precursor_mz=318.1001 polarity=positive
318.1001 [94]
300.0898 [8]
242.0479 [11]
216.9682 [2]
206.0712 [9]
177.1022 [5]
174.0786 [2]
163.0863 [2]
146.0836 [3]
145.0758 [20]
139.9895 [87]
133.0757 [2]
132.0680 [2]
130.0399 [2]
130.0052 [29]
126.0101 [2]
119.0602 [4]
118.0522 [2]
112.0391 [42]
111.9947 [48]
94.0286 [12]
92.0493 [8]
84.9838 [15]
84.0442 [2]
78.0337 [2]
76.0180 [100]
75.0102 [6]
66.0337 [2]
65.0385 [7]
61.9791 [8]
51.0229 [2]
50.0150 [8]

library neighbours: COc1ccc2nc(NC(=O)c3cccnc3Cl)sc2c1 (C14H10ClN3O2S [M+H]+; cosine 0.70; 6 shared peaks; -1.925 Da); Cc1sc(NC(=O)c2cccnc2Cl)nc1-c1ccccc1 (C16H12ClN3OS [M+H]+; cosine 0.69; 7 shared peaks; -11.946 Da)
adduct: [M+H]+
formula: C16H16ClN3O2
fragments: 139.9895 C6H3ClNO+; 111.9947 C5H3ClN+; 76.0180 C5H2N+
smiles: O=C(Nc1ccccc1N1CCOCC1)c1cccnc1Cl
instrument: Orbitrap ID-X, MSn scans merged into one pseudo-MS2
collision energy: merged NCE 20/40/45/60
